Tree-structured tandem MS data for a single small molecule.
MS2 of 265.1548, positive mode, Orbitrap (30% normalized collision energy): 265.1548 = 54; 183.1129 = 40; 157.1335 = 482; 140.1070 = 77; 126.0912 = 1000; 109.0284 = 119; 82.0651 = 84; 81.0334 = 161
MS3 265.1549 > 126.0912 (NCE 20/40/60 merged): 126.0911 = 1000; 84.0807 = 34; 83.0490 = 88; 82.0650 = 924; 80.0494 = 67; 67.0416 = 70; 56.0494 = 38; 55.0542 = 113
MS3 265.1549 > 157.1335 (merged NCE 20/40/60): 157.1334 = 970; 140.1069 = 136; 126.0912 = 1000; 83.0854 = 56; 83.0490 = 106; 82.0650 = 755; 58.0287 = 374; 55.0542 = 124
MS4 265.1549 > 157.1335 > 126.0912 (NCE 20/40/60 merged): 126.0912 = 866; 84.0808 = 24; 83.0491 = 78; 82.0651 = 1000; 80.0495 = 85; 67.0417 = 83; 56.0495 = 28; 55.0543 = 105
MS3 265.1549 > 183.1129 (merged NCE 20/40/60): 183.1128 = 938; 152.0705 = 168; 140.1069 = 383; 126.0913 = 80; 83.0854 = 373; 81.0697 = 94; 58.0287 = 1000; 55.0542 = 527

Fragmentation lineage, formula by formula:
C14H21N2O3+ -(C7H9NO2)-> C7H12NO+
C14H21N2O3+ -(C6H4O2)-> C8H17N2O+ -(CH5N)-> C7H12NO+
C14H21N2O3+ -(C5H6O)-> C9H15N2O2+
{"adduct": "[M+H]+", "formula": "C14H20N2O3", "smiles": "CNC(=O)CC1CCN(C(=O)Cc2ccoc2)CC1"}
